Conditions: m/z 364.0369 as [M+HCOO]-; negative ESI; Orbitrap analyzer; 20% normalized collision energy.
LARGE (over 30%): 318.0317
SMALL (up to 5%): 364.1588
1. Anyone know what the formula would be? C14H11Cl2N5
2. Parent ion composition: C15H12Cl2N5O2-
3. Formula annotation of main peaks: 318.0317 C14H10Cl2N5-
4. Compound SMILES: c1nc(NCc2ccc(Cl)cc2Cl)cc(-n2ccnc2)n1
5. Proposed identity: N-[(2,4-dichlorophenyl)methyl]-6-(1H-imidazol-1-yl)pyrimidin-4-amine
